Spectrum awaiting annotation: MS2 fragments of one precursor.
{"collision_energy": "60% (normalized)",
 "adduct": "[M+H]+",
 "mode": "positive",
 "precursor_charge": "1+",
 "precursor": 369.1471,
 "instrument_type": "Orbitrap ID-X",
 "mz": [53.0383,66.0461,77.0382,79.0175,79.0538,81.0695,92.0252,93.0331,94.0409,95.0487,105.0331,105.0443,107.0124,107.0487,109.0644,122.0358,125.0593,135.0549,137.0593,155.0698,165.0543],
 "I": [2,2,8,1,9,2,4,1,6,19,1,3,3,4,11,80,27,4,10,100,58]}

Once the [M+H]+ adduct is accounted for, M = 369.1471 - 1.0073 = 368.1398 Da.
Taking C17H24N2O5S from the 49 candidates at 5 ppm (-2.1 ppm error, RDBE 7).
Interpreting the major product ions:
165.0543 C9H9O3+, loss of C8H16N2O2S
125.0593 C7H9O2+, loss of C10H16N2O3S
122.0358 C7H6O2+, loss of C10H19N2O3S
109.0644 C7H9O+, loss of C10H16N2O4S
95.0487 C6H7O+, loss of C11H18N2O4S
Cleavage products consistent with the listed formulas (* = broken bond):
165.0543 *C(=O)c1cc(OC)cc(OC)c1
Assigned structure COc1cc(OC)cc(C(=O)N2CCN(C3CCS(=O)(=O)C3)CC2)c1; molecular formula C17H24N2O5S.
